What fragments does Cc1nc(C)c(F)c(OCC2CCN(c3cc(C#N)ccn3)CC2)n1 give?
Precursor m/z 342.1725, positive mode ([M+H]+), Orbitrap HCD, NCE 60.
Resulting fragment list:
+++ [>30%]	132.0551 [C7H6N3+] 200.1179 [C12H14N3+]
++ [5-30%]	69.0695 [C5H9+] 81.0694 [C6H9+] 121.0392 [C6H5N2O+] 146.0708 [C8H8N3+] 158.0708 [C9H8N3+] 172.0866 [C10H10N3+]
+ [<5%]	79.0538 [C6H7+] 120.0551 [C6H6N3+] 143.0610 [C6H8FN2O+] 144.0552 [C8H6N3+]
